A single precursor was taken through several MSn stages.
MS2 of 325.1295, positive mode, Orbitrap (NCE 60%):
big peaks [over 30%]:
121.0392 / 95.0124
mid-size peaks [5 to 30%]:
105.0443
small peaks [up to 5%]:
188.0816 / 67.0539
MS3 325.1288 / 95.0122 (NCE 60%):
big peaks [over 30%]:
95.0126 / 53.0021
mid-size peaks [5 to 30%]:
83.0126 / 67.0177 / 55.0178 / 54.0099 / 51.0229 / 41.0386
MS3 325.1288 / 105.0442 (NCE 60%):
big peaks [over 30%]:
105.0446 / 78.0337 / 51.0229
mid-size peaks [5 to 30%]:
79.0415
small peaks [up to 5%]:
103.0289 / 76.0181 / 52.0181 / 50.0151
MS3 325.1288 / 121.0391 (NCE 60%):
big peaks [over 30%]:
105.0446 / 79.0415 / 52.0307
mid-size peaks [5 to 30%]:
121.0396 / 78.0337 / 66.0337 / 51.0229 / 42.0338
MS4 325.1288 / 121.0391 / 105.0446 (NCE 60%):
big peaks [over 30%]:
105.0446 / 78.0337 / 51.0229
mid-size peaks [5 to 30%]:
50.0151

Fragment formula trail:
C17H17N4O3+, minus C12H14N4O gives C5H3O2+
C17H17N4O3+, minus C11H12N2O3 gives C6H5N2+
C17H17N4O3+, minus C11H12N2O2 gives C6H5N2O+, minus O gives C6H5N2+
1. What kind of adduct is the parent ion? [M+H]+
2. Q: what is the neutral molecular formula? C17H16N4O3
3. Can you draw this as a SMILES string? c1ccoc1C(=O)N1CCCC(c2nc(-c3ccncc3)no2)C1
